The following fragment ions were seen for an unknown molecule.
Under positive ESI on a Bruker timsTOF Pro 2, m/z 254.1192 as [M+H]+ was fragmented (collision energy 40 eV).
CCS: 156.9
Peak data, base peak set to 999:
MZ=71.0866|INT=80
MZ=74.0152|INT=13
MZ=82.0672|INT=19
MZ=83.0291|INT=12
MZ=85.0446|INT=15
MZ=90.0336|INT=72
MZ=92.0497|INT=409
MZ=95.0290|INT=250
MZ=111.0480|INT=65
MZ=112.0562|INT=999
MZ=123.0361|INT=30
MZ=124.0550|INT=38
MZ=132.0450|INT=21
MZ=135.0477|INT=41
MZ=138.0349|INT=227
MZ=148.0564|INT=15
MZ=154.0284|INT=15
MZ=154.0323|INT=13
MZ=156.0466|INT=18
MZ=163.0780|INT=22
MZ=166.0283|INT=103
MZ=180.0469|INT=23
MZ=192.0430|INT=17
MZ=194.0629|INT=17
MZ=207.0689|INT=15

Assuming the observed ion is [M+H]+, M is 254.1192 - 1.0073 = 253.1119 Da.
Candidate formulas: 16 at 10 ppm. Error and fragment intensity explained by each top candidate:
C13H16FNO3 +2.0 ppm, 92%
C11H13F2N5 -7.8 ppm, 83%
C6H13F2N7O2 +8.1 ppm, 69%
Evidence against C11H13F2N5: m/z 180.0469 is matched only by C9H7FNO2+ from C13H16FNO3.
Formula C13H16FNO3 matches the most product ion signal (+2.0 ppm, 6 rings plus double bonds).
Which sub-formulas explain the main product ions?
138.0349 C7H5FNO+, loss of C6H12O2
124.0550 C7H7FN+, loss of C6H10O3
112.0562 C6H7FN+, loss of C7H10O3
111.0480 C6H6FN+, loss of C7H11O3
95.0290 C6H4F+, loss of C7H13NO3
92.0497 C6H6N+, loss of C7H11FO3
90.0336 C6H4N+, loss of C7H13FO3
71.0866 C5H11+, loss of C8H6FNO3
Result: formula C13H16FNO3, SMILES CCC(CC)C(=O)Nc1ccc(C(=O)O)cc1F
Heads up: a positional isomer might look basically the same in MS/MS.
